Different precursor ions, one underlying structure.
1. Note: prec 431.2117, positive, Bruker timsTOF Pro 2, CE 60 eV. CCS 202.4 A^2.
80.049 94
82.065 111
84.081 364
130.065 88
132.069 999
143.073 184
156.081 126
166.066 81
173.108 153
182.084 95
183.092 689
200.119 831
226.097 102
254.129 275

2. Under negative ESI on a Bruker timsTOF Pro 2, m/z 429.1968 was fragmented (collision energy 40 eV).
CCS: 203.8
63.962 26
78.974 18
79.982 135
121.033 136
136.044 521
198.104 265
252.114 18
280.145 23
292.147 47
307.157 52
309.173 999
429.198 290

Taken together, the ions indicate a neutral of 430.2044 from 431.2117 as [M+H]+, 430.2041 from 429.1968 as [M-H]-.
{"formula": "C22H30N4O3S", "fragments": "from the [M-H]- precursor, 309.173 C18H21N4O-, 198.104 C12H12N3-, 136.044 C4H10NO2S-, 121.033 C4H9O2S-, 79.982 H2NO2S-", "smiles": "CCCCS(=O)(=O)N1CCC(C(=O)Nc2c3c(nn2-c2ccccc2)CCC3)CC1"}
